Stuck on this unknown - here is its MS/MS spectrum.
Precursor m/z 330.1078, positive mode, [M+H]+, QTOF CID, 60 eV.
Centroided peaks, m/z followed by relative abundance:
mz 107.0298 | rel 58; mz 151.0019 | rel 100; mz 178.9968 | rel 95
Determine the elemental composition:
C17H16FN3OS
Putative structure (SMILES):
O=C(c1cc2c(F)cccc2s1)N1CCCC(n2cccn2)C1
